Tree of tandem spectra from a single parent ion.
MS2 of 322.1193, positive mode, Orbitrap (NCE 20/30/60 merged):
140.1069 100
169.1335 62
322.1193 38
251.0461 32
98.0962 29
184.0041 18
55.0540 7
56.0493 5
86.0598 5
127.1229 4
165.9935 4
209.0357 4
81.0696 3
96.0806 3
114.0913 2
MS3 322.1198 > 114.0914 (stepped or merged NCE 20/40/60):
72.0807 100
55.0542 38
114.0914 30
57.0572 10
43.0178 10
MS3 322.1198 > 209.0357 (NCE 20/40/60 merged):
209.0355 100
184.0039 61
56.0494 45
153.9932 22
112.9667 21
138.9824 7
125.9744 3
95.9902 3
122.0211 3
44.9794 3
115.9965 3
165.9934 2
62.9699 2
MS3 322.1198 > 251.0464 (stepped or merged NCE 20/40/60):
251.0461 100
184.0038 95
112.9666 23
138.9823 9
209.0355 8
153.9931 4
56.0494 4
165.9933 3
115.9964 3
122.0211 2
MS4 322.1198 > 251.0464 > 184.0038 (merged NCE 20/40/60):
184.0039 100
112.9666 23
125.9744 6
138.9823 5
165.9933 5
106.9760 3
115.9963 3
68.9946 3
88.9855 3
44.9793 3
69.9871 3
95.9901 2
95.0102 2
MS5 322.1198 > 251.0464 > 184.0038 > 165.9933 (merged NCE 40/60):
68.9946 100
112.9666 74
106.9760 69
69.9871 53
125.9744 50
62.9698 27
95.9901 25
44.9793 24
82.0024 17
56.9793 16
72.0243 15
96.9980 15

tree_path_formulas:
C13H19F3N3OS+ -(C7H7F3N2S)-> C6H12NO+
C13H19F3N3OS+ -(C6H11NO)-> C7H8F3N2S+
C13H19F3N3OS+ -(C4H9N)-> C9H10F3N2OS+
adduct	[M+H]+
formula	C13H18F3N3OS
smiles	CC(=O)N1CCN(Cc2ncc(C(F)(F)F)s2)C(C)(C)C1
